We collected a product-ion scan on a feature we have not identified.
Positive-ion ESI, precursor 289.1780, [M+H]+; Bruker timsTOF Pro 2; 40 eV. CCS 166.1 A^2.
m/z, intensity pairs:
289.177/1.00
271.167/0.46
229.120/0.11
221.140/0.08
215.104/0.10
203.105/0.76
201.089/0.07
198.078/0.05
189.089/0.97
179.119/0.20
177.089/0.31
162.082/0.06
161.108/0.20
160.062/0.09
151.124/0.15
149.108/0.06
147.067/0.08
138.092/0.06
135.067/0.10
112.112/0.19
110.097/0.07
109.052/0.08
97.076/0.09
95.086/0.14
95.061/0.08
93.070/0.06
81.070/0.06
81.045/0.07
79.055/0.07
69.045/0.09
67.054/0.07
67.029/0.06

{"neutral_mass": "288.1699", "fragments": "271.167 C14H19N6+, 203.105 C9H11N6+, 189.089 C8H9N6+", "formula": "C14H20N6O", "groups": "alcohol, pyrazole, pyrimidine", "name": "{1-[2-amino-6-(1H-pyrazol-1-yl)pyrimidin-4-yl]azepan-3-yl}methanol", "smiles": "c1(N)nc(N2CCCCC(CO)C2)cc(-n2cccn2)n1"}
